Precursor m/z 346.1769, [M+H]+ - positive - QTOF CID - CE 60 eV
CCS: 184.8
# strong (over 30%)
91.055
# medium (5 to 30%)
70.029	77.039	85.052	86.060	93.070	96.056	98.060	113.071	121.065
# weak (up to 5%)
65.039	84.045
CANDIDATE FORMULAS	C18H23N3O4 (+2.2 ppm), C16H28FN3S2 (-3.6 ppm), C15H27ClF3NO2 (+4.0 ppm); 47 CHNOPSFCl formulas within 10 ppm
FORMULA	C18H23N3O4
FRAGMENTS	113.071 C5H9N2O+; 98.060 C5H8NO+; 93.070 C7H9+; 91.055 C7H7+; 77.039 C6H5+
DIAGNOSTIC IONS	77.039 = phenyl
GROUPS	amide, benzene ring, morpholine
SMILES	Cc1ccc(OCC(=O)N2CCOC(c3noc(C(C)C)n3)C2)cc1
NAME	2-(4-methylphenoxy)-1-{2-[5-(propan-2-yl)-1,2,4-oxadiazol-3-yl]morpholin-4-yl}ethan-1-one
